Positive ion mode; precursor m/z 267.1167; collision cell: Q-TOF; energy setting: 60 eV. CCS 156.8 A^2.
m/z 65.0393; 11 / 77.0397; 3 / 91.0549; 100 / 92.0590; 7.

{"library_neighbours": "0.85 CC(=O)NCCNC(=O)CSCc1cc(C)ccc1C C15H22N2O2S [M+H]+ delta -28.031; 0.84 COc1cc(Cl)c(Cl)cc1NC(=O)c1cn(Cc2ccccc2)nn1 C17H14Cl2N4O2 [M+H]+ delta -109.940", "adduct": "[M+H]+", "neutral_mass": "266.1089", "formula": "C13H18N2O2S", "smiles": "COc1ccccc1CN(C)C(=O)C1CSCN1"}
